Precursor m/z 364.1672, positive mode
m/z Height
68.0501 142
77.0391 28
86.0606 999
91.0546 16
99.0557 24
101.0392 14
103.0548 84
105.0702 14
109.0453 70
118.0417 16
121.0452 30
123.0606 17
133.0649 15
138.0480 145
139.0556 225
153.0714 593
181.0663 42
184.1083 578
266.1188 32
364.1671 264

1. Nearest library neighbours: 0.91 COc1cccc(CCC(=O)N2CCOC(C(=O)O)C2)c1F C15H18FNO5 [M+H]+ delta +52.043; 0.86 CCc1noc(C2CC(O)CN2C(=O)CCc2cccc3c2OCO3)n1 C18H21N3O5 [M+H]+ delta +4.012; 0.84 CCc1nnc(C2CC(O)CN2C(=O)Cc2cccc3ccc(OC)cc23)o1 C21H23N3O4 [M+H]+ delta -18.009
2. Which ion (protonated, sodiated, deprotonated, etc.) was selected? [M+H]+
3. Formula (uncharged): C18H22FN3O4
4. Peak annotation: 184.1083 C8H14N3O2+, 153.0714 C9H10FO+, 139.0556 C8H8FO+, 86.0606 C4H8NO+, 68.0501 C4H6N+
5. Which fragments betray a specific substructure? 109.0453 = fluorobenzyl; 77.0391 = phenyl
6. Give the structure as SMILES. CCc1noc(C2CC(O)CN2C(=O)CCc2cccc(OC)c2F)n1
7. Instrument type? Bruker timsTOF Pro 2
8. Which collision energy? stepped 20/40/60 eV
9. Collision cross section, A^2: 174.5
